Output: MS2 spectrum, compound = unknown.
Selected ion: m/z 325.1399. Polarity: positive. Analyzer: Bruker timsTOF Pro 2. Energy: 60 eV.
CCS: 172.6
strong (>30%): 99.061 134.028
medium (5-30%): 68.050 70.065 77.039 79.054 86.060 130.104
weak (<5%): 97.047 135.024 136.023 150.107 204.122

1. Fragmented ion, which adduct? [M+H]+
2. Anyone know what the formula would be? C13H22F2N2O3S
3. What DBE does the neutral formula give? 3
4. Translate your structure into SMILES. CN(C(=O)CCN1CCCS1(=O)=O)C1CCC(F)(F)CC1
5. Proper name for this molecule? N-(4,4-difluorocyclohexyl)-3-(1,1-dioxo-1lambda6,2-thiazolidin-2-yl)-N-methylpropanamide
